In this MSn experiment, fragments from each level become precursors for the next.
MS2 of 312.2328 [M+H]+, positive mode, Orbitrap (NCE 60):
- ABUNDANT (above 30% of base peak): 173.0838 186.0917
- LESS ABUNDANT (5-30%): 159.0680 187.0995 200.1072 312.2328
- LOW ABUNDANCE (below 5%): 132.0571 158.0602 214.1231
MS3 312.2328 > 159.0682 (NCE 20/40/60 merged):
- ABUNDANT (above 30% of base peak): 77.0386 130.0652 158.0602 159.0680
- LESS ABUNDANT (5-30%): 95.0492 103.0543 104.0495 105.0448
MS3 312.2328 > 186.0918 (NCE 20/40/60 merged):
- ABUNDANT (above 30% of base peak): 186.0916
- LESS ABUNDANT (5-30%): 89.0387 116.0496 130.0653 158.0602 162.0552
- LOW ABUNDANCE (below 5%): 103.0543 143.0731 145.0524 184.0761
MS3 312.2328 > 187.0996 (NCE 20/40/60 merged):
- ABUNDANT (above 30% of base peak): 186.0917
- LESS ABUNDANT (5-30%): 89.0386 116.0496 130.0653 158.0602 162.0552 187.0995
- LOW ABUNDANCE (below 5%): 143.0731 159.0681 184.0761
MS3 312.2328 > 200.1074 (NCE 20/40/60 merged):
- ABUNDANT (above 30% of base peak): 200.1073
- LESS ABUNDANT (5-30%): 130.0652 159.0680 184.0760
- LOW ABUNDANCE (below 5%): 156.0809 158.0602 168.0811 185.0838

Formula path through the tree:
C21H30NO+ -(C11H21)-> C10H9NO+
C21H30NO+ -(C9H18)-> C12H12NO+
C21H30NO+ -(C9H17)-> C12H13NO+
C21H30NO+ -(C8H16)-> C13H14NO+
- Based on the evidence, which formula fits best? C21H29NO
- Can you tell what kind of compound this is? Quinolones and derivatives
- SMILES: CCCCC=CCCCCCc1cc(=O)c2ccccc2n1C
- Known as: (Z)-1-Methyl-2-(undec-6-enyl)quinolin-4(1H)-one
